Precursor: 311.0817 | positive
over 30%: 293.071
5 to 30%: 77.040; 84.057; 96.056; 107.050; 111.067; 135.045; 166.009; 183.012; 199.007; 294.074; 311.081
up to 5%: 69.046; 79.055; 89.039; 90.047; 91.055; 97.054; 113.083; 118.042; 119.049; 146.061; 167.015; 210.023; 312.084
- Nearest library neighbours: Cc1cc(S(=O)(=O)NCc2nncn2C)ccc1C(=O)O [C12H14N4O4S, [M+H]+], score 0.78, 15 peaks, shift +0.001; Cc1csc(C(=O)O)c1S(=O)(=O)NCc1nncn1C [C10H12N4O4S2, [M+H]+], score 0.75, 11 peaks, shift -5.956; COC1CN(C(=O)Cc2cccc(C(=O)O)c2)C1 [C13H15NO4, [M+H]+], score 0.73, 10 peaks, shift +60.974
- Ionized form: [M+H]+
- Monoisotopic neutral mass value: 310.0736
- Candidate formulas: C12H11F5N2O2 (+1.1 ppm), C12H14N4O4S (+2.7 ppm), C18H15O3P (-4.7 ppm), C14H21Cl2FS (+6.2 ppm); 66 CHNOPSFCl formulas within 10 ppm
- Candidate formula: C12H14N4O4S
- Formula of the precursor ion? C12H15N4O4S+
- Formula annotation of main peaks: 293.071 C12H13N4O3S+; 135.045 C8H7O2+; 96.056 C4H6N3+; 84.057 C3H6N3+; 77.040 C6H5+
- Diagnostic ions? 77.040 = phenyl
- Elucidated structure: Cc1ccc(C(=O)O)c(S(=O)(=O)NCc2nncn2C)c1
- MS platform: Bruker timsTOF Pro 2
- Collision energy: stepped 20/40/60 eV
- CCS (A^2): 167.8
